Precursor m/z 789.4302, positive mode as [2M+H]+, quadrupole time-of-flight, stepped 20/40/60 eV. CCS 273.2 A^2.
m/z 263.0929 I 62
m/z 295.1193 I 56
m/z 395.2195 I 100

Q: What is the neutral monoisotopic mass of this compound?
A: 394.2117
Q: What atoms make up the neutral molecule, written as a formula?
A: C21H26N6O2
Q: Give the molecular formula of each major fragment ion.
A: 395.2195 C21H27N6O2+, 295.1193 C16H15N4O2+, 263.0929 C15H11N4O+
Q: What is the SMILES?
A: N(C(=O)c1ccnc2c1ncn2C)c1cc(CN2CCN(C)CC2)ccc1OC
